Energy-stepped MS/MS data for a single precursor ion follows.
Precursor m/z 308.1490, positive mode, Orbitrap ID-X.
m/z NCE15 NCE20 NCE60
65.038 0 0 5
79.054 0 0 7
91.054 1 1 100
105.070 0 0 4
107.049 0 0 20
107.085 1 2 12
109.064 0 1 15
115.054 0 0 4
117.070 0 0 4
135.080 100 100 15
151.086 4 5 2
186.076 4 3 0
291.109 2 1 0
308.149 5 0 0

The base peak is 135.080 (C9H11O+) when the collision energy is low and 91.054 (C7H7+) when it is high.
ADDUCT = [M+H]+
FORMULA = C16H21NO5
SMILES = CCOc1ccccc1CNC(=O)C1CC(C)C(C(=O)O)O1
